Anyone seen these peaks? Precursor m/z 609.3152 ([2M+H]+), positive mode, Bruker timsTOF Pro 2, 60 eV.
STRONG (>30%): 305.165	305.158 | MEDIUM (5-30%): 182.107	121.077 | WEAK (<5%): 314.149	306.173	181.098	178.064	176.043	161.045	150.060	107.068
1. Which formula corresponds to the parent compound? C15H20N4O3
2. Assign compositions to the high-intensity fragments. 161.045 C7H5N4O+
3. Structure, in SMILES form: CCC1C(CO)CCN1C(=O)c1cc(=O)[nH]c2ncn(C)c12
